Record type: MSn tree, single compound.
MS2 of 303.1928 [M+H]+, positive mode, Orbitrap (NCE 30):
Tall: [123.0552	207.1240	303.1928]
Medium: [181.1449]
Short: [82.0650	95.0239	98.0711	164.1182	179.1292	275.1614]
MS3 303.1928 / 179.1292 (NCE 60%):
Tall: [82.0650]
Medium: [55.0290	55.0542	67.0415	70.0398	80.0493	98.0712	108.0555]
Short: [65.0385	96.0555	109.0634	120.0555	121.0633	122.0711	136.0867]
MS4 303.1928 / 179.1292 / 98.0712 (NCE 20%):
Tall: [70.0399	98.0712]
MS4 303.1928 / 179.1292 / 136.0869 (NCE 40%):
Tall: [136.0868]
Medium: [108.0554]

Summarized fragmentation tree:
C15H23N6O+, minus C6H8N2O gives C9H15N4+, minus C5H7N gives C4H8N3+
C15H23N6O+, minus C6H8N2O gives C9H15N4+, minus C2H5N gives C7H10N3+
FORMULA: C15H22N6O
NAME: 1-(1-ETHYL-1H-PYRAZOLE-5-CARBONYL)-4-(4-ETHYL-4H-1,2,4-TRIAZOL-3-YL)PIPERIDINE
SMILES: CCn1cnnc1C1CCN(C(=O)c2ccnn2CC)CC1
